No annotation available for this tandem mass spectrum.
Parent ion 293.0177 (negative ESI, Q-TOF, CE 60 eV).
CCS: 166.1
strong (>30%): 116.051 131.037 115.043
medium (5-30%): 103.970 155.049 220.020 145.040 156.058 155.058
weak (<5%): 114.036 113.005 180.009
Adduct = [M-H]-
Neutral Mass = 294.0245
Precursor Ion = C11H9N4O2S2-
Fragments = 116.051 C8H6N-; 115.043 C8H5N-; 114.036 C8H4N-
Formula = C11H10N4O2S2
Rdbe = 9
Groups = aniline nitrogen, nitrile, sulfonamide, benzene ring
Smiles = Cc1nnc(NS(=O)(=O)c2ccc(CC#N)cc2)s1
